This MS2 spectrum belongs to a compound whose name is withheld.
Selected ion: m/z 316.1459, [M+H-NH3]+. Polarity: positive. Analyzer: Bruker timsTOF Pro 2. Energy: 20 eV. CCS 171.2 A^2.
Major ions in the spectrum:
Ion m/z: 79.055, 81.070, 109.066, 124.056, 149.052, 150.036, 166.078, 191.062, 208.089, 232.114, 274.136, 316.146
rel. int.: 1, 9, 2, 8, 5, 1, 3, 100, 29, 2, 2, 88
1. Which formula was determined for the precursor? C17H19FN3O2+
2. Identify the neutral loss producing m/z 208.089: C7H8O
3. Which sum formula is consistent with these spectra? C17H21FN4O2
4. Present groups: amide, primary amine, benzene ring, aryl fluoride
5. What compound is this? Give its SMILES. Cc1nc(C(NC(=O)C2CCCC(N)C2)c2ccccc2F)no1
